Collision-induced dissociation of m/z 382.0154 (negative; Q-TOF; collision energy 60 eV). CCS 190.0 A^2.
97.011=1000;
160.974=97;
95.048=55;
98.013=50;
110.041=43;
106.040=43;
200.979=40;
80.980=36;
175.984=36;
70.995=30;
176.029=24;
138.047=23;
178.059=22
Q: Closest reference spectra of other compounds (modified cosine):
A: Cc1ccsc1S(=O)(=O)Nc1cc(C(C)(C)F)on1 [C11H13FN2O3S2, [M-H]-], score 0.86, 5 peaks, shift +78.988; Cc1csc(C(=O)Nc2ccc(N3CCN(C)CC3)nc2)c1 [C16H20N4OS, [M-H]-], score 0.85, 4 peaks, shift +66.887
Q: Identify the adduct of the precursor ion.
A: [M-H]-
Q: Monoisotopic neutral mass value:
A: 383.0221
Q: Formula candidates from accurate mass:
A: C12H12F3N3O4S2 (+1.4 ppm), C14H14Cl2F3N3S (-2.8 ppm), C10H9F4N7OS2 (-5.1 ppm), C15H7Cl2N9 (+6.6 ppm); 179 CHNOPSFCl formulas within 10 ppm
Q: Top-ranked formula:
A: C12H12F3N3O4S2
Q: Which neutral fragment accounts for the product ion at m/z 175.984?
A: C7H5F3N2O2
Q: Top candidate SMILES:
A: Cc1cc(S(=O)(=O)Nc2cc(C)n(CC(F)(F)F)n2)sc1C(=O)O
